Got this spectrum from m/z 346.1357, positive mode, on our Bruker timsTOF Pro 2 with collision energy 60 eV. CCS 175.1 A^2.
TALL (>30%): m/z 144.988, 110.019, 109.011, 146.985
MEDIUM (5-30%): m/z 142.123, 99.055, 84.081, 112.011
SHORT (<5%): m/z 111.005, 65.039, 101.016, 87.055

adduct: [M+H]+
formula: C15H24ClN3O2S
groups: tertiary amine, urea, morpholine, thiophene, aryl chloride
name: 3-[2-(5-chlorothiophen-2-yl)ethyl]-1-[2-(2,6-dimethylmorpholin-4-yl)ethyl]urea
smiles: CC1CN(CCNC(=O)NCCc2ccc(Cl)s2)CC(C)O1
